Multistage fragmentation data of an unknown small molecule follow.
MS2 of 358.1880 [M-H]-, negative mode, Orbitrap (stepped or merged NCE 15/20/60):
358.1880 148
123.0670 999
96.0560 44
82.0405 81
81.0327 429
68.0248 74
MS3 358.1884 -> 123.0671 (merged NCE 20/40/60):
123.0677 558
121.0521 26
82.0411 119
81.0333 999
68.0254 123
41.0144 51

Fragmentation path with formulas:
C18H24N5O3- -(C13H17NO3)-> C5H7N4-
1. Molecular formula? C18H25N5O3
2. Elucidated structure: COc1ccc(CC(C)CNC(=O)N2CCn3cnnc3C2)cc1OC
